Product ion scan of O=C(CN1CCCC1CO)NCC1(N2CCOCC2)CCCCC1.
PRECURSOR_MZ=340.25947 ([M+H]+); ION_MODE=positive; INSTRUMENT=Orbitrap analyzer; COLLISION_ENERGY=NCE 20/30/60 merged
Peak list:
114.09103 (100, C6H12NO+), 253.19102 (59, C14H25N2O2+), 340.25910 (26, C18H34N3O3+), 44.04932 (6, C2H6N+), 95.08516 (3, C7H11+), 70.06477 (3, C4H8N+), 88.07540 (3, C4H10NO+), 96.08036 (2, C6H10N+), 67.05387 (2, C5H7+)
